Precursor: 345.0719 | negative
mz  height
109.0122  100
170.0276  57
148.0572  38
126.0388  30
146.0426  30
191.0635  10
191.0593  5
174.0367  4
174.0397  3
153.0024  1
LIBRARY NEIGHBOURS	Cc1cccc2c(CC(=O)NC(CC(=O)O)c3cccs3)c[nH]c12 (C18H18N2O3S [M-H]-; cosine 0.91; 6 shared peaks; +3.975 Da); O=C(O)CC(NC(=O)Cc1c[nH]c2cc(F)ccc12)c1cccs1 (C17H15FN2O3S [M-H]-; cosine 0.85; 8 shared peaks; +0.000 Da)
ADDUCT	[M-H]-
CANDIDATE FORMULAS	C19H19ClO2S (-0.7 ppm), C17H15FN2O3S (+1.3 ppm), C16H14N2O7 (-2.7 ppm), C10H17F6O4P (+6.7 ppm), C14H25Cl2FS2 (+9.5 ppm); 113 CHNOPSFCl formulas within 10 ppm
FORMULA	C17H15FN2O3S
FRAGMENTS	170.0276 C7H8NO2S-; 148.0572 C9H7FN-; 146.0426 C9H5FN-; 126.0388 C6H8NS-; 109.0122 C6H5S-
GROUPS	carboxylic acid; amide; benzene ring; indole; thiophene; aryl fluoride
NAME	3-[2-(5-fluoro-1H-indol-3-yl)acetamido]-3-(thiophen-2-yl)propanoic acid
SMILES	O=C(O)CC(NC(=O)Cc1c[nH]c2ccc(F)cc12)c1cccs1
INSTRUMENT	Bruker timsTOF Pro 2
COLLISION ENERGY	40 eV
CCS	180.4
